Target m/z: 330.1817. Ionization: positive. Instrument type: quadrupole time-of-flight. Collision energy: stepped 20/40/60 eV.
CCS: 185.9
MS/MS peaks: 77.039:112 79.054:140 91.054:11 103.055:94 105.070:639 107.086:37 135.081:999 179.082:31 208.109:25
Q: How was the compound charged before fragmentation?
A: [M+H]+
Q: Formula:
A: C18H23N3O3
Q: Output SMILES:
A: COc1cc(C)ccc1CNC(=O)c1c(C)nc(C(C)C)[nH]c1=O
